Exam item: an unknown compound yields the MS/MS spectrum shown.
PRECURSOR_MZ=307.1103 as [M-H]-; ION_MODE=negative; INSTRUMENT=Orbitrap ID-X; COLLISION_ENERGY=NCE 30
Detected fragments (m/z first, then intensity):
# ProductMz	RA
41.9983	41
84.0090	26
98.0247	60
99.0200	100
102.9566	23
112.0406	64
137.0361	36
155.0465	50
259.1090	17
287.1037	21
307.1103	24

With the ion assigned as [M-H]-, the free molecule has mass 307.1103 + 1.0073 = 308.1176.
Neutral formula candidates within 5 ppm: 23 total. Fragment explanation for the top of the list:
C15H17FN2O4 +1.1 ppm, 95%
C12H18F2N2O5 -2.6 ppm, 95%
C10H18ClFN6O2 +3.9 ppm, 95%
C9H18FN6O3P +4.5 ppm, 95%
C18H16N2O3 +4.8 ppm, 90%
Same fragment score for C15H17FN2O4 and C12H18F2N2O5; reported formula C15H17FN2O4 (error +1.1 ppm, RDBE 8).
Main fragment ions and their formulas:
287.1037 C15H15N2O4-, loss of hydrogen fluoride (FH)
259.1090 C14H15N2O3-, loss of CHFO
155.0465 C6H7N2O3-, loss of C9H9FO
137.0361 C6H5N2O2-, loss of C9H11FO2
112.0406 C5H6NO2-, loss of C10H10FNO2
99.0200 C3H3N2O2-, loss of C12H13FO2
98.0247 C4H4NO2-, loss of C11H12FNO2
84.0090 C3H2NO2-, loss of C12H14FNO2
41.9983 CNO-, loss of C14H16FNO3; cyanate
Annotation: COC(CNC(=O)CN1C(=O)CCC1=O)c1cccc(F)c1, C15H17FN2O4
A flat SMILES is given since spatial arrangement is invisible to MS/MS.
